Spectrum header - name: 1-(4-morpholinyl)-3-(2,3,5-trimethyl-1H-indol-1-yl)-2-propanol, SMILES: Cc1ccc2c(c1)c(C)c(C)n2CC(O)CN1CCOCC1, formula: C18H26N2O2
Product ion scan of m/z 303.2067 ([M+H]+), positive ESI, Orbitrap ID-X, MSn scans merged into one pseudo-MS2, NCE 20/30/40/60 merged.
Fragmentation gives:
strong (>30%): 174.128 [C12H16N+] 303.206 [C18H27N2O2+] 144.102 [C7H14NO2+] 100.075 [C5H10NO+] 144.081 [C10H10N+] 172.112 [C12H14N+]
medium (5-30%): 132.081 159.104 [C11H13N+] 158.096 [C11H12N+] 117.057 198.128 [C14H16N+] 130.065 [C9H8N+]
